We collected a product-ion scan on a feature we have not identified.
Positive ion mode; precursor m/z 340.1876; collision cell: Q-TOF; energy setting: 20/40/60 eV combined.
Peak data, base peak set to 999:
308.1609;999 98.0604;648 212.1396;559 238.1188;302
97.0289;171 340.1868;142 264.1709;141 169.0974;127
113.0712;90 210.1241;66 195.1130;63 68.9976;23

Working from [M+H]+: M = 340.1876 - 1.0073 = 339.1803 Da.
Within 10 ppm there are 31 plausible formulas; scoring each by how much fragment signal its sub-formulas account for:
C16H25N3O5 +2.7 ppm, 100%
C14H27F2N3O2S +3.3 ppm, 92%
C10H26N7O4P +5.7 ppm, 96%
The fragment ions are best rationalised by C16H25N3O5 (delta +2.7 ppm, RDBE 6).
Fragment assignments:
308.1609 C15H22N3O4+, loss of methanol (CH4O)
264.1709 C14H22N3O2+, loss of C2H4O3
238.1188 C11H16N3O3+, loss of C5H10O2
212.1396 C10H18N3O2+, loss of C6H8O3
169.0974 C8H13N2O2+, loss of C8H13NO3
98.0604 C5H8NO+, loss of C11H18N2O4
97.0289 C5H5O2+, loss of C11H21N3O3
Possible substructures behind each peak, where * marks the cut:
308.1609 *C(=O)C(CC)C(=O)N1CCN(C(=O)C(=O)N2CCCC2)CC1
238.1188 *C(=O)N1CCN(C(=O)C(=O)N2CCCC2)CC1
212.1396 *N1CCN(C(=O)C(=O)N2CCCC2)CC1
98.0604 *C(=O)N1CCCC1
Solution: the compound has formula C16H25N3O5 and SMILES CCC(C(=O)OC)C(=O)N1CCN(C(=O)C(=O)N2CCCC2)CC1.
